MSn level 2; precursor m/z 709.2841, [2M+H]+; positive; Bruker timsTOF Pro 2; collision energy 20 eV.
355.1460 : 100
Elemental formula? C20H19FN2O3.
